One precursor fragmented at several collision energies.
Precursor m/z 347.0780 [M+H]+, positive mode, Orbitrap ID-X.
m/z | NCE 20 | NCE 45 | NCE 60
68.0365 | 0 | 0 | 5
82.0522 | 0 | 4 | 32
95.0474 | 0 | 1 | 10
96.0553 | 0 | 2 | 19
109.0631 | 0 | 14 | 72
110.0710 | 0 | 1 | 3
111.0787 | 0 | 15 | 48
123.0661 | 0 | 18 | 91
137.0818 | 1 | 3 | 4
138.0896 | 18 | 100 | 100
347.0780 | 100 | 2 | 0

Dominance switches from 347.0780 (C13H14F3N4O2S+) to 138.0896 (C6H10N4+) across the collision energy range.
FRAGMENTS	138.0896 C6H10N4+, 123.0661 C5H7N4+, 109.0631 C5H7N3+, 96.0553 C4H6N3+
FORMULA	C13H13F3N4O2S
SMILES	CN(C)c1ncc(NS(=O)(=O)c2cccc(C(F)(F)F)c2)cn1
